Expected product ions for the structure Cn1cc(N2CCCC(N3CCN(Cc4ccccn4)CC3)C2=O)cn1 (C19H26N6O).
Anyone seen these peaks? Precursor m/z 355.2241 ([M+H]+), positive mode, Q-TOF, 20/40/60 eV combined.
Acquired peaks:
(355.2244, 100) C19H27N6O+, (150.1034, 76) C8H12N3+, (135.0925, 11) C8H11N2+, (92.0501, 9) C6H6N+, (93.0578, 9) C6H7N+, (108.0568, 7) C5H6N3+, (191.1296, 6) C10H15N4+, (98.0845, 4) C5H10N2+, (221.1398, 4) C11H17N4O+, (138.1158, 3) C8H14N2+, (148.0873, 2) C8H10N3+, (83.0607, 2) C4H7N2+, (106.0659, 2) C7H8N+, (118.0658, 2) C8H8N+, (178.0976, 2) C9H12N3O+, (97.0769, 2) C5H9N2+, (133.0765, 2) C8H9N2+
CCS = 185.3
